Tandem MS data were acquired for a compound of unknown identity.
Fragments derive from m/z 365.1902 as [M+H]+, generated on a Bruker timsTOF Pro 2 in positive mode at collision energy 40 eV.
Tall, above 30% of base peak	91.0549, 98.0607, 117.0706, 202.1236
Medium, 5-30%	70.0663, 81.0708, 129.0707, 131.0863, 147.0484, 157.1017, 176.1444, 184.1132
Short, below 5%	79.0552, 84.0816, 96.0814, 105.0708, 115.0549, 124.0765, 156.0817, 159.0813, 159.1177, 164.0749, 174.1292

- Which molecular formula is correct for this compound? C19H28N2O3S
- In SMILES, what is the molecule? O=C(NCC1CCS(=O)(=O)CC1)N1CCCC1CCc1ccccc1
